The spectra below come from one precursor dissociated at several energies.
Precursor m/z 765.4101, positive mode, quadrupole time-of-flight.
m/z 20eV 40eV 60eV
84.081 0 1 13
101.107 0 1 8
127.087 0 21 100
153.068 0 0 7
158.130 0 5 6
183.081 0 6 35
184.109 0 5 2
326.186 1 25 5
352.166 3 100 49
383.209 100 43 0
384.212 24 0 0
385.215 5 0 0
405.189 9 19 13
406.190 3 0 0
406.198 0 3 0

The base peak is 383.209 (C21H27N4O3+) when the collision energy is low and 127.087 (C6H11N2O+) when it is high.
1. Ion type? [2M+H]+
2. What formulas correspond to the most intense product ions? 383.209 C21H27N4O3+, 352.166 C20H22N3O3+, 326.186 C19H24N3O2+, 183.081 C13H11O+, 127.087 C6H11N2O+, 84.081 C5H10N+
3. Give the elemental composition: C21H26N4O3
4. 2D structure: CNC(=O)NC1CCN(C(=O)NCc2cccc(Oc3ccccc3)c2)CC1
